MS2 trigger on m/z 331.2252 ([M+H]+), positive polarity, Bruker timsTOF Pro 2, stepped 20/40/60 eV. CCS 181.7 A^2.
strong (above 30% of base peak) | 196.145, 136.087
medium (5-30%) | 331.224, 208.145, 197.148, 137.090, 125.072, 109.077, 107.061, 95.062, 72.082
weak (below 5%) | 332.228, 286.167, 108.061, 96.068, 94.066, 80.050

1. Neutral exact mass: 330.2168
2. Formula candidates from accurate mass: C14H27FN6O2 (-0.1 ppm), C9H28ClFN10 (+2.5 ppm), C17H26N6O (+3.4 ppm), C11H28F2N6O3 (-3.5 ppm), C12H26F4N6 (+7.3 ppm); 17 CHNOPSFCl formulas within 10 ppm
3. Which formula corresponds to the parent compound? C17H26N6O
4. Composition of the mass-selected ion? C17H27N6O+
5. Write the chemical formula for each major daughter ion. 196.145 C10H18N3O+; 136.087 C7H10N3+; 125.072 C6H9N2O+
6. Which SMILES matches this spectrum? CCN1CCOC(CNc2ncc(C)c(C)n2)C1c1cnn(C)c1
